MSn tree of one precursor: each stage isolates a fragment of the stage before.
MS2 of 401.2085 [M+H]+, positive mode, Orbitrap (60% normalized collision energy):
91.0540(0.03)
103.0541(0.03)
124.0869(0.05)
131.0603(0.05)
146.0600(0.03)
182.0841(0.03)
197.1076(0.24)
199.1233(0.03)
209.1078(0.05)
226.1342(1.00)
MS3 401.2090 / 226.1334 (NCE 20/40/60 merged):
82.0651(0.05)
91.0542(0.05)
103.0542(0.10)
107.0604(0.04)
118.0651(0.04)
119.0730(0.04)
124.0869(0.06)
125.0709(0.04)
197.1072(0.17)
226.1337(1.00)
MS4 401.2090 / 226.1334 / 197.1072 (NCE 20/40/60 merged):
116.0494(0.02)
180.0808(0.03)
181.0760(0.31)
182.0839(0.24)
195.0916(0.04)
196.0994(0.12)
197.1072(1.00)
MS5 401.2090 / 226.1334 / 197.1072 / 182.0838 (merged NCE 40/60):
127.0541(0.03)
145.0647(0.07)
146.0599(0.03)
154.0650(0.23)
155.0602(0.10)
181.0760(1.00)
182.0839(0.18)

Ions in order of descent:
C23H25N6O+, minus C9H9N3O gives C14H16N3+, minus CH3N gives C13H13N2+, minus CH3 gives C12H10N2+
1. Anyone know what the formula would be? C23H24N6O
2. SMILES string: Cc1cc(C)nc(NC(Cc2ccccc2)C(=O)NCc2nc3ccccc3[nH]2)n1
